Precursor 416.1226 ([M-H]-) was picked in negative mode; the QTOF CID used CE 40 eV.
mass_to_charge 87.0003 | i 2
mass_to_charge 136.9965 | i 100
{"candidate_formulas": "C21H18F3N3O3 (-0.4 ppm), C12H23F3N7O2PS (-6.0 ppm), C15H25F2NO8S (+7.1 ppm), C11H24FN7O5S2 (+8.2 ppm), C12H22ClF2N7O5 (-9.6 ppm); 178 CHNOPSFCl formulas within 10 ppm", "formula": "C21H18F3N3O3", "fragments": "136.9965 C3F3N2O-", "smiles": "COc1ccccc1C1(CNC(=O)c2cccc(-c3noc(C(F)(F)F)n3)c2)CC1", "name": "N-{[1-(2-methoxyphenyl)cyclopropyl]methyl}-3-[5-(trifluoromethyl)-1,2,4-oxadiazol-3-yl]benzamide"}
